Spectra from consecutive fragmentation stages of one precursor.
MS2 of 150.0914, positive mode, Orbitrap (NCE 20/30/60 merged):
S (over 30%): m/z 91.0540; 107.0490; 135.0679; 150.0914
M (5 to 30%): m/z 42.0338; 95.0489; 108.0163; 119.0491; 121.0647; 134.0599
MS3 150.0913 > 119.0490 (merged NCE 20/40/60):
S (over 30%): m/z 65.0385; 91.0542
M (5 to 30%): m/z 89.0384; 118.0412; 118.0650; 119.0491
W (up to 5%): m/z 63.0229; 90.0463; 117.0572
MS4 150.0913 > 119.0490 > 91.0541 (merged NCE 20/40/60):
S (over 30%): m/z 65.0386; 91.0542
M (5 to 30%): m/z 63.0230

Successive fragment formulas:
C9H12NO+ -(CH5N)-> C8H7O+ -(CO)-> C7H7+
Adduct: [M+H-H2O]+
Formula: C9H13NO2
Class: Phenols / 1-hydroxy-2-unsubstituted benzenoids
Name: (-)-Synephrine
Smiles: CNCC(O)c1ccc(O)cc1
Main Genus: Citrus
